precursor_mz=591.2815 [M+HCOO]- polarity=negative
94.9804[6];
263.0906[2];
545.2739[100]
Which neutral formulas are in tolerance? C30H42O9 (+0.8 ppm), C29H40F2N4O2S (-1.3 ppm), C30H46Cl2F2O2 (-1.8 ppm), C32H42N4S2 (-3.3 ppm), C25H44Cl2N6O3 (-3.5 ppm); 135 CHNOPSFCl formulas within 5 ppm
Deduce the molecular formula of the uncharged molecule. C30H42O9
Top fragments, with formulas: 545.2739 C30H41O9-
Ontology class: Triterpenoids
Structure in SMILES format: CC(=O)OC1CC(OC(C)=O)C2(C)C(CC(O)C3(C)C2CCC2(C)C(C4=CC(=O)OC4O)CC4OC423)C1(C)C
Instrument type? Orbitrap ID-X
Which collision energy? 15% (normalized)
